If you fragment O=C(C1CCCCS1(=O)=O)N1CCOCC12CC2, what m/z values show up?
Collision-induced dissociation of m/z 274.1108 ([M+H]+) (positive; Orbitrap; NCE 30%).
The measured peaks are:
strong (>30%): 114.0913 205.0530 274.1111 204.0690
medium (5-30%): 96.0807 179.0373 68.0494 85.0106 113.0835
weak (<5%): 69.0698 86.0600
